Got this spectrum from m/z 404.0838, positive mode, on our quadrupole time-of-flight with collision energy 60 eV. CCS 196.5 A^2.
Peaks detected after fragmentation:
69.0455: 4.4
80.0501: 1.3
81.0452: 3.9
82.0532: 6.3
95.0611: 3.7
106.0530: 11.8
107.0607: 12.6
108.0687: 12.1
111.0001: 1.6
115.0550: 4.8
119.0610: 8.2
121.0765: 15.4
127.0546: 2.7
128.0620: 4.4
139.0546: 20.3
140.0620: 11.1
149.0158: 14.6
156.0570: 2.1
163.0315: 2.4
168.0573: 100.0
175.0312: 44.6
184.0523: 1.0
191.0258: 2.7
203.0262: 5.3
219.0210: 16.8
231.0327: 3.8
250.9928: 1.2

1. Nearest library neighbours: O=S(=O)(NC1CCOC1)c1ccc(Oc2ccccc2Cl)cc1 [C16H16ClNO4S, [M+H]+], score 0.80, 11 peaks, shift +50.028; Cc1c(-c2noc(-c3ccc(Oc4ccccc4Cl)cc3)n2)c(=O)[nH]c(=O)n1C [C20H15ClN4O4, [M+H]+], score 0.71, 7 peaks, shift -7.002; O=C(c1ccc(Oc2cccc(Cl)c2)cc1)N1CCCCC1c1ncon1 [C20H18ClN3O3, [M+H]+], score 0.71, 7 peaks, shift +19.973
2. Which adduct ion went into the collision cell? [M+H]+
3. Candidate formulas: C19H18ClN3O3S (+1.9 ppm), C11H19ClF5N3O3S (+2.3 ppm), C19H21Cl2F2NS (+6.3 ppm), C10H19Cl2F4N5O3 (-8.9 ppm); 203 CHNOPSFCl formulas within 10 ppm
4. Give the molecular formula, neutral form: C19H18ClN3O3S
5. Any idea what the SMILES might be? O=S(=O)(c1ccc(Oc2ccccc2Cl)cc1)N1CCCC1c1ncc[nH]1
